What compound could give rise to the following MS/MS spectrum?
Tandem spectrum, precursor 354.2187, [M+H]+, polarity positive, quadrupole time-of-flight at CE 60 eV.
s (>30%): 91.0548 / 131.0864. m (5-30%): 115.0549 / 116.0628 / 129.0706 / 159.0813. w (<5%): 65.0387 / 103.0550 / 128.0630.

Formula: C21H27N3O2
Groups: amide; benzene ring; piperidine
Smiles: CC(C)c1nc(C2CCCN(C(=O)c3cccc4c3CCCC4)C2)no1
